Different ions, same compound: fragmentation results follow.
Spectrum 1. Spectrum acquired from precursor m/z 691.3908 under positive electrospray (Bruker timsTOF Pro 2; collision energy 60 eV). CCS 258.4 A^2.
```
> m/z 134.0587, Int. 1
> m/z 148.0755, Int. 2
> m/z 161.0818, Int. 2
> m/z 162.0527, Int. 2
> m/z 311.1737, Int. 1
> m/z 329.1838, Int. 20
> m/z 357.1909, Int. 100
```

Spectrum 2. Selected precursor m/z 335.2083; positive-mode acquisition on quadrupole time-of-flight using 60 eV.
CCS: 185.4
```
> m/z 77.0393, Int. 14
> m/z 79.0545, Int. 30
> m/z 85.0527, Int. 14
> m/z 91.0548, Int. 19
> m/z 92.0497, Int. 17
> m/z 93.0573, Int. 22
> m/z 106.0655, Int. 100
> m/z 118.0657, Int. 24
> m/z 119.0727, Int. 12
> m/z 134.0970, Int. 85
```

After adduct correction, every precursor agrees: 334.2008 from 691.3908 as [2M+Na]+, 334.2010 from 335.2083 as [M+H]+.
1. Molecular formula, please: C17H26N4O3
2. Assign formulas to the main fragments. from the [2M+Na]+ precursor, 357.1909 C17H26N4NaO3+
3. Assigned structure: O=C(Cn1cc(C2CCCCC2O)nn1)N1CCOCC1C1CC1
